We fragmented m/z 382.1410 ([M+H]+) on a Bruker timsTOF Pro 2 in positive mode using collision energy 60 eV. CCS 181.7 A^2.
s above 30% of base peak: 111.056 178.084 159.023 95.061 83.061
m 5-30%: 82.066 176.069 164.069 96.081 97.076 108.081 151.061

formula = C15H22F3N3O3S
smiles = Cc1cnn(C)c1S(=O)(=O)N1CCC(C(F)(F)F)C2(CCOCC2)C1
name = 2-[(1,4-dimethyl-1H-pyrazol-5-yl)sulfonyl]-5-(trifluoromethyl)-9-oxa-2-azaspiro[5.5]undecane
